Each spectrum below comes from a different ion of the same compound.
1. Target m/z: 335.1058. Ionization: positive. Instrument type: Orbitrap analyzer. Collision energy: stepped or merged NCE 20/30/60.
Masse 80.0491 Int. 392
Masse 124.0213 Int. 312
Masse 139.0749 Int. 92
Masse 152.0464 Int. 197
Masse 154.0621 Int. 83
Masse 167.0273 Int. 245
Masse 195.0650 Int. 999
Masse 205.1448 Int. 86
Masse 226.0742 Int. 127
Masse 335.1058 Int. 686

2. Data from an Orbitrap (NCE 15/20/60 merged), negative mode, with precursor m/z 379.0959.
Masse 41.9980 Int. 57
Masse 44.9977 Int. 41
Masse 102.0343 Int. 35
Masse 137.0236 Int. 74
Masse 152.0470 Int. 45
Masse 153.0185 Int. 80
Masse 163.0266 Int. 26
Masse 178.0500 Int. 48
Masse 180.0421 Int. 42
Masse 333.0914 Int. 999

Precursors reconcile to 334.0985 from 335.1058 as [M+H]+, 334.0977 from 379.0959 as [M+HCOO]-.
- Based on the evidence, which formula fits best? C16H18N2O4S
- Assign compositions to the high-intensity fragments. from the [M+HCOO]- precursor, 180.0421 C9H8O4-, 178.0500 C9H8NO3-, 152.0470 C8H8O3-, 41.9980 CNO-
- Propose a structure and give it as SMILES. COc1cc(C(=O)NN=Cc2ccsc2C)cc(OC)c1OC
